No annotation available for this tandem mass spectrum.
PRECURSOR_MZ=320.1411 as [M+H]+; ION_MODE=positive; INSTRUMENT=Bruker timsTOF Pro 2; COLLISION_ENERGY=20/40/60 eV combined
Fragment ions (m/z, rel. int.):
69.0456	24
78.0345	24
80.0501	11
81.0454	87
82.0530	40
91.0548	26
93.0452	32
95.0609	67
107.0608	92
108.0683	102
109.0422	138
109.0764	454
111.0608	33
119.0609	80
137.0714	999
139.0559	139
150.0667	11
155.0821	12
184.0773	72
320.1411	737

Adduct [M+H]+ -> M = 320.1411 - 1.0073 = 319.1338 Da
Accurate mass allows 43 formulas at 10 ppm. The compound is C16H18FN3O3 (+1.9 ppm, 9 rings plus double bonds).
Annotated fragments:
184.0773 C9H11FNO2+, loss of C7H8N2O
139.0559 C8H8FO+, loss of C8H11N3O2
137.0714 C7H9N2O+, loss of C9H10FNO2
119.0609 C7H7N2+, loss of C9H12FNO3
109.0764 C6H9N2+, loss of C10H10FNO3
108.0683 C6H8N2+, loss of C10H11FNO3
107.0608 C6H7N2+, loss of C10H12FNO3
Fragment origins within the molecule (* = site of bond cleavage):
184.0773 *NC(=O)COc1cc(C)ccc1F
139.0559 *COc1cc(C)ccc1F
137.0714 *C1(c2ncc[nH]2)CCOC1
The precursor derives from 2-(2-fluoro-5-methylphenoxy)-N-[3-(1H-imidazol-2-yl)oxolan-3-yl]acetamide (C16H18FN3O3), SMILES Cc1ccc(F)c(OCC(=O)NC2(c3ncc[nH]3)CCOC2)c1.
